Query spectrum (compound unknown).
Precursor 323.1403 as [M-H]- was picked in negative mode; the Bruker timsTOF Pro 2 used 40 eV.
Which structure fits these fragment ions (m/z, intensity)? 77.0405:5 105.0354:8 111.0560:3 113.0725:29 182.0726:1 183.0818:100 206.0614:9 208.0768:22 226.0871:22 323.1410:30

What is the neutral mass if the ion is [M-H]-? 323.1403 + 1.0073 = 324.1476 Da.
Accurate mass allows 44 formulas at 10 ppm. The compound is C19H20N2O3 (+0.6 ppm, 11 rings plus double bonds).
Interpreting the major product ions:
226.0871 C14H12NO2-, loss of C5H7NO
208.0768 C14H10NO-, loss of C5H9NO2
206.0614 C14H8NO-, loss of C5H11NO2
183.0818 C13H11O-, loss of C6H8N2O2
113.0725 C5H9N2O-, loss of C14H10O2
105.0354 C7H5O-, loss of C12H14N2O2
77.0405 C6H5-, loss of C13H14N2O3
Conclusion: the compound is O=C1CCC(NC(=O)c2cc(Cc3ccccc3)ccc2O)CN1, formula C19H20N2O3.
Heads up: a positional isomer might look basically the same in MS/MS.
